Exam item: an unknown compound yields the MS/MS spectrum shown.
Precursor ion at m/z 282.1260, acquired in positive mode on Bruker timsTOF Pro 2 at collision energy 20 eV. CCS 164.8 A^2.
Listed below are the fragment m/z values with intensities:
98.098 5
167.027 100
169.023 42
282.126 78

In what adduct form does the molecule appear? [M+H]+
So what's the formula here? C15H20ClNO2
What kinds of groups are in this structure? amide, alcohol, benzene ring, pyrrolidine, aryl chloride
Molecular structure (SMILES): Cc1cc(Cl)c(C(=O)N2CCC(CCO)C2)cc1C
Name: 2-[1-(2-chloro-4,5-dimethylbenzoyl)pyrrolidin-3-yl]ethan-1-ol
